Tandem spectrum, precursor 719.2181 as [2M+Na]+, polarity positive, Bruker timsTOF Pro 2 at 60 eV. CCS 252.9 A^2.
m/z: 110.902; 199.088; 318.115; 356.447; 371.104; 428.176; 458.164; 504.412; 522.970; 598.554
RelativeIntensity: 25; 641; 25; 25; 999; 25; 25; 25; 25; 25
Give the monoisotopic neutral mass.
348.1144
Q: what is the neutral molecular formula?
C17H20N2O4S
Structure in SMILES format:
O=C(CC1(C(=O)O)CCSC1)Nc1cccc(N2CCCC2=O)c1
Q: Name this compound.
3-({[3-(2-oxopyrrolidin-1-yl)phenyl]carbamoyl}methyl)thiolane-3-carboxylic acid
